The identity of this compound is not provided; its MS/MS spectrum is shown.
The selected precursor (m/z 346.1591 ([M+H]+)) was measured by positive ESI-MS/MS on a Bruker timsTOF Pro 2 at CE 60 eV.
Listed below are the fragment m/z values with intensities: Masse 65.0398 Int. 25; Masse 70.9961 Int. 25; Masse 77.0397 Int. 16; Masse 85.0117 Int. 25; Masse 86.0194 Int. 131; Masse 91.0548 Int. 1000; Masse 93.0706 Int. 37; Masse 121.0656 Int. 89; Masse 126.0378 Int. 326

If [M+H]+ is correct, the neutral compound is 346.1591 - 1.0073 = 345.1518 Da.
Taking C18H23N3O2S from the 59 candidates at 10 ppm (+2.1 ppm error, RDBE 9).
Fragment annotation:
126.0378 C6H8NS+, loss of C12H16N2O2
121.0656 C8H9O+, loss of C10H15N3OS
93.0706 C7H9+, loss of C11H15N3O2S
91.0548 C7H7+, loss of C11H17N3O2S; benzyl/tropylium
For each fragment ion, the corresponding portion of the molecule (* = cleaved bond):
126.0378 *Cc1nc(C)c(C)s1
121.0656 *Cc1ccccc1OC
93.0706 *Cc1ccccc1*
91.0548 *Cc1ccccc1*
Final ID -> COc1ccccc1CN(C(=O)NCc1nc(C)c(C)s1)C1CC1 | C18H23N3O2S
